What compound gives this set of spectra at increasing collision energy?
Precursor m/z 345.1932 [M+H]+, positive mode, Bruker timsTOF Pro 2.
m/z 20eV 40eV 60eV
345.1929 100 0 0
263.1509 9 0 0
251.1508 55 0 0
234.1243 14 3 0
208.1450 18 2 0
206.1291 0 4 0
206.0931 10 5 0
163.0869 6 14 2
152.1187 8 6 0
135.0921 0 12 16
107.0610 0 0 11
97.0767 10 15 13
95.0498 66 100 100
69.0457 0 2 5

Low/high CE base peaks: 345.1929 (C18H25N4O3+) / 95.0498 (C6H7O+).
Major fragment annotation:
251.1508 C12H19N4O2+; 234.1243 C12H16N3O2+; 208.1450 C11H18N3O+; 206.0931 C10H12N3O2+; 163.0869 C9H11N2O+; 135.0921 C8H11N2+; 107.0610 C6H7N2+; 97.0767 C5H9N2+
Provide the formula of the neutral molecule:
C18H24N4O3
Please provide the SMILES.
C(NC(=O)C1CC(=O)N(CC)C1c1nccn1CC)c1ccc(C)o1
